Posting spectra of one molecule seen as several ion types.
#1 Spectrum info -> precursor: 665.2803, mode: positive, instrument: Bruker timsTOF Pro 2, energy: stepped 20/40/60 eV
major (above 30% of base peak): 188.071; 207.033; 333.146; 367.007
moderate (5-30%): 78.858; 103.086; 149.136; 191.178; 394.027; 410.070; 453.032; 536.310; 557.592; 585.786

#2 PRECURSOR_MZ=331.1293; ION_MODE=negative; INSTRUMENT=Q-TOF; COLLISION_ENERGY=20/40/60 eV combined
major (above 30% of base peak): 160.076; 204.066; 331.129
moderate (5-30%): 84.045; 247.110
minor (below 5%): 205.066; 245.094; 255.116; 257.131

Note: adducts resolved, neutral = 332.1365 from 665.2803 as [2M+H]+, 332.1366 from 331.1293 as [M-H]-.
1. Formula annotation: C17H20N2O5
2. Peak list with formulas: from the [M-H]- precursor, 247.110 C13H15N2O3-, 204.066 C11H10NO3-, 160.076 C10H10NO-, 84.045 C4H6NO-
3. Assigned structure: C(C(=O)O)C1CN(C(=O)c2cccc(N3CCCC3=O)c2)CCO1
4. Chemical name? 2-{4-[3-(2-oxopyrrolidin-1-yl)benzoyl]morpholin-2-yl}acetic acid
